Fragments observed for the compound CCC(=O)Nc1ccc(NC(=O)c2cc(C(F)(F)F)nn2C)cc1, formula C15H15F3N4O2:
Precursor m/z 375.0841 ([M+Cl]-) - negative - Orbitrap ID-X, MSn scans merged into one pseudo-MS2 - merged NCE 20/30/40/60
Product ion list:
# M [5–30 %]
79.030 [C4H3N2-] / 105.046 [C6H5N2-] / 133.041 [C7H5N2O-]
# S [> 30 %]
189.067 [C10H9N2O2-] / 339.107 [C15H14F3N4O2-]
